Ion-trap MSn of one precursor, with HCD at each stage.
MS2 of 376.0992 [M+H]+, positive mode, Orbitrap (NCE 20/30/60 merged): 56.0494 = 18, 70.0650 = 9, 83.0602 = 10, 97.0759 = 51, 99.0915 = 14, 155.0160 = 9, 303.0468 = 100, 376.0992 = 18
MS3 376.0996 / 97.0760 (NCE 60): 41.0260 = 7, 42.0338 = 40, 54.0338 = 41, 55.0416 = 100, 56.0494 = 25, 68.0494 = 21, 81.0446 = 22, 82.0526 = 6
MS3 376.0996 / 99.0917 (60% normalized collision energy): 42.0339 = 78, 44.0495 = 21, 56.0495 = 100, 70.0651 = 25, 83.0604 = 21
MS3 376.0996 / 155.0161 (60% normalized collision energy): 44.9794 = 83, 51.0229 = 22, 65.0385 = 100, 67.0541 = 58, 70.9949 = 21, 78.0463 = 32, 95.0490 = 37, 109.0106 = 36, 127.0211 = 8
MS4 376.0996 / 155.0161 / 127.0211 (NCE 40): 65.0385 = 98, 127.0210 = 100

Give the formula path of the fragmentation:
C14H22N3O5S2+, minus C9H13NO5S2 gives C5H9N2+
C14H22N3O5S2+, minus C9H11NO5S2 gives C5H11N2+
FORMULA	C14H21N3O5S2
SMILES	C1CN(S(=O)(=O)c2cc(C(=O)O)sc2C)CCN1CC(=O)NCC
